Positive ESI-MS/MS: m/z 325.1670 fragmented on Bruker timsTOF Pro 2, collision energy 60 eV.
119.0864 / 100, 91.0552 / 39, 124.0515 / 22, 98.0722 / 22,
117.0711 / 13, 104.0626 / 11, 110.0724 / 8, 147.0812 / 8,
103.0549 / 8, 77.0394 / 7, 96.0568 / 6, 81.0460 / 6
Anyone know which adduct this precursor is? [M+H]+
Top-ranked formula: C18H20N4O2
Class-specific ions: 91.0552 = benzyl/tropylium, 77.0394 = phenyl
Name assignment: N-[1-(2-cyanoethyl)-3-methyl-1H-pyrazol-5-yl]-5,6-dimethyl-2,3-dihydro-1-benzofuran-2-carboxamide
Please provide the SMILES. Cc1cc(NC(=O)C2Cc3cc(C)c(C)cc3O2)n(CCC#N)n1
